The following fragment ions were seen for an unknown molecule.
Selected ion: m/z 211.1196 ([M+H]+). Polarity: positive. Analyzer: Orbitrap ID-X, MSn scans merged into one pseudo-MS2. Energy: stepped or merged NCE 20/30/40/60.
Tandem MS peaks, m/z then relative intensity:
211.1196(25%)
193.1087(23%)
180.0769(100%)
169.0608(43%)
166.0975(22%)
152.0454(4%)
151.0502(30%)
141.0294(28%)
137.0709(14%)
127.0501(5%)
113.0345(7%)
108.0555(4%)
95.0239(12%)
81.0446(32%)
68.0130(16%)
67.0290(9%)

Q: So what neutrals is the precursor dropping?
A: H2O (water) to 193.1087, CH5N (methylamine) to 180.0769
Q: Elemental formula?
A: C9H14N4O2
Q: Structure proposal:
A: CNC(=O)c1ncn(CC)c1C(=O)NC
Q: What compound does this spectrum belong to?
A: Etimizol
